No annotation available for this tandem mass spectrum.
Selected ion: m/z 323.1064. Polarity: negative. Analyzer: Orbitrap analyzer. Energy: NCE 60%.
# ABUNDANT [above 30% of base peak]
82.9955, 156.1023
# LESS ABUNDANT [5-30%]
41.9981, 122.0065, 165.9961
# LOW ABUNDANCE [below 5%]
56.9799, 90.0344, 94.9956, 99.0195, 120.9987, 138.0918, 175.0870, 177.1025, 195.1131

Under [M-H]-, neutral M equals 323.1064 + 1.0073 = 324.1137 Da.
Entry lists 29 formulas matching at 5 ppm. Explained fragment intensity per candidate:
C10H21ClN6O2S +0.5 ppm, 95%
C9H21N6O3PS +1.0 ppm, 100%
C15H20N2O4S -2.2 ppm, 100%
Tie-break: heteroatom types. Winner C15H20N2O4S (-2.2 ppm, RDBE 7); runner-up C9H21N6O3PS needs more element kinds.
Can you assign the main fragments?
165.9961 C7H4NO2S-, loss of C8H15NO2
156.1023 C8H14NO2-, loss of C7H5NO2S
122.0065 C6H4NS-, loss of C9H15NO4
99.0195 C3H3N2O2-, loss of C12H16O2S
94.9956 C5H3S-, loss of C10H16N2O4
82.9955 C4H3S-, loss of C11H16N2O4
41.9981 CNO-, loss of C14H19NO3S; cyanate
Formula C15H20N2O4S - structure C(=O)(NCC(=O)N1CCCC(CCC(=O)O)C1)c1cccs1.
